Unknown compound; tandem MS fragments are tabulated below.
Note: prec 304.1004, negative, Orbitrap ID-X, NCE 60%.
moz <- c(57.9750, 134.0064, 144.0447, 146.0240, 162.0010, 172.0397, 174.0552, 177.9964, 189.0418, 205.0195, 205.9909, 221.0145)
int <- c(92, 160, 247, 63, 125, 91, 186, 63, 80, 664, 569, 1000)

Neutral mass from [M-H]-: 304.1004 + 1.0073 = 305.1077 Da.
The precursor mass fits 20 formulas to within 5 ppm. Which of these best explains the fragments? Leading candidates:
C9H16FN7O2S +2.1 ppm, 51%
C14H21F2NS2 -2.2 ppm, 57%
C16H19NO3S -2.9 ppm, 100%
C10H18F3NO6 -3.1 ppm, 77%
C7H21FN5O3PS -3.3 ppm, 91%
C16H19NO3S was retained as the molecular formula: -2.9 ppm, RDBE 8, best fragment agreement.
Taking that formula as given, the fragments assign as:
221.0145 C10H7NO3S-, loss of C6H11
205.9909 C9H4NO3S-, loss of C7H14
205.0195 C10H7NO2S-, loss of C6H11O
174.0552 C10H8NO2-, loss of C6H10OS
144.0447 C9H6NO-, loss of C7H12O2S
Fragment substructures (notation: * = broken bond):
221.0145 *[S+]([O-])c1c(O)c2ccccc2n(C)c1=O
205.9909 *n1c(=O)c([S+](*)[O-])c(O)c2ccccc21
205.0195 *c1c([S+](*)[O-])c(=O)n(C)c2ccccc12
174.0552 *c1c(O)c2ccccc2n(C)c1=O
Output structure Cn1c(=O)c([S+]([O-])C2CCCCC2)c(O)c2ccccc21, formula C16H19NO3S.
